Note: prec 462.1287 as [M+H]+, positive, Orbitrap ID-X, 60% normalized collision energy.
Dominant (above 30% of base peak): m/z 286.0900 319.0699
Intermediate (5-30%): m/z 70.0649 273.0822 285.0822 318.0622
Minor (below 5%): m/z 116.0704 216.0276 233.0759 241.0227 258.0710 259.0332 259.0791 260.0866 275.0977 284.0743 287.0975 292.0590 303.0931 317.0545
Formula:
C25H20FN3O3S
Structure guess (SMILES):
N#Cc1c(-c2ccc(F)cc2)cc(-c2ccccc2)nc1SCC(=O)N1CCCC1C(=O)O
